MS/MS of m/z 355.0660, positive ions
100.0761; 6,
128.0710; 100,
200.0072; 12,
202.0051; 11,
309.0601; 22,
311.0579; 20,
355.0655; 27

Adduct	[M+H]+
Formula	C15H19BrN2O3
Fragments	309.0601 C14H18BrN2O+; 200.0072 C8H11BrN+; 128.0710 C6H10NO2+; 100.0761 C5H10NO+
Neutral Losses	CH2O2 (formic acid (or H2O + CO)) to 309.0601
Groups	carboxylic acid, amide, tertiary amine, benzene ring, pyrrolidine, aryl bromide
Name	(2R)-1-({[(2-bromophenyl)methyl](methyl)carbamoyl}methyl)pyrrolidine-2-carboxylic acid
Smiles	CN(Cc1ccccc1Br)C(=O)CN1CCCC1C(=O)O
Instrument	Bruker timsTOF Pro 2
Collision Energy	20 eV
Ccs	171.8
